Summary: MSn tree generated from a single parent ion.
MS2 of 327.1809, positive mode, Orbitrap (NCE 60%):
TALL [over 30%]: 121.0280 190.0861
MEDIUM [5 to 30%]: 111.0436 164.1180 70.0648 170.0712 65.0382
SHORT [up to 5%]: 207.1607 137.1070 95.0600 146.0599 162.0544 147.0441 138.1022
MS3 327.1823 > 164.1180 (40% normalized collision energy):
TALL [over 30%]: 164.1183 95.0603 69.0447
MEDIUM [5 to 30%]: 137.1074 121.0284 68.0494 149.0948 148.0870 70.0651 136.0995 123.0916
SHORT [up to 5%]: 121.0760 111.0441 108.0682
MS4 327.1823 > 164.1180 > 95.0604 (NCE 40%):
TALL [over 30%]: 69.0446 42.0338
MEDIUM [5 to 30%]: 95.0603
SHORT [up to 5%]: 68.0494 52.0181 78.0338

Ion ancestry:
C18H23N4O2+ -(C9H9NO2)-> C9H14N3+ -(C4H7N)-> C5H7N2+
Ion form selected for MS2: [M+H]+
Elemental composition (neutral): C18H22N4O2
Canonical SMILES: n1ccc(N2CCN(C(=O)c3cccc(O)c3)CC2)nc1C(C)C
